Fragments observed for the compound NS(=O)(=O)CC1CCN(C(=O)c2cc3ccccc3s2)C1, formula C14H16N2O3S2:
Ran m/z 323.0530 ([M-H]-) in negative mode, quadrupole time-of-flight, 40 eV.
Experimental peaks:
61.971  181 NOS- | 63.962  126 O2S- | 64.970  24 HO2S- | 78.974  292 HNO2S- | 79.982  1000 H2NO2S- | 91.981  29 CH2NO2S- | 133.013  868 C8H5S- | 134.028  96 C4H8NO2S-
Collision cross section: 177.9
